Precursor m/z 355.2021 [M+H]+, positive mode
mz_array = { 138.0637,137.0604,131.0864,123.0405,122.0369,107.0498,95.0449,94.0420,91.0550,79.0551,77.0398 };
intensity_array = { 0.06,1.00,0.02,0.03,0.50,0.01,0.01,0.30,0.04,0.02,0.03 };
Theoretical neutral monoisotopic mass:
354.1943
Formulas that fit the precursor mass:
C21H26N2O3 (+1.4 ppm), C18H33ClF2S (-3.2 ppm), C19H25F3N2O (+8.3 ppm), C26H26O (-10.0 ppm); 45 CHNOPSFCl formulas within 10 ppm
Determine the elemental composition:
C21H26N2O3
Can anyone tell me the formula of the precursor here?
C21H27N2O3+
Assign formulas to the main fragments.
137.0604 C8H9O2+; 122.0369 C7H6O2+; 94.0420 C6H6O+; 91.0550 C7H7+
Structurally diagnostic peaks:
91.0550 = benzyl/tropylium; 77.0398 = phenyl
Which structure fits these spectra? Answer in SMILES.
CCOc1ccc(CNC(=O)NC2Cc3ccccc3C2C)cc1OC
Instrument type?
Bruker timsTOF Pro 2
Which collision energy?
60 eV
Collision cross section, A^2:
186.2
